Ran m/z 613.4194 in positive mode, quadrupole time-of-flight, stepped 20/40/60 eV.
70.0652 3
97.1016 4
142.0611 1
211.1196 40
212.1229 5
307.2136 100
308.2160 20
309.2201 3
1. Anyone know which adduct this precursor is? [2M+H]+
2. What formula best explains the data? C16H26N4O2
3. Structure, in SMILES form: CC1CCCCC1OCC(=O)Nc1ccn(C2CCNC2)n1
